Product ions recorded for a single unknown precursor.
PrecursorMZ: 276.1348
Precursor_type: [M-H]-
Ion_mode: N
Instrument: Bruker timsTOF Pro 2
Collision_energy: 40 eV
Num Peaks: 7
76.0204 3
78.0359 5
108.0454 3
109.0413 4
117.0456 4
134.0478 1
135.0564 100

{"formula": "C14H19N3O3", "smiles": "CNC(=O)c1ccc(C(=O)NC2COCC2(C)C)cn1", "name": "N5-(4,4-dimethyloxolan-3-yl)-N2-methylpyridine-2,5-dicarboxamide"}
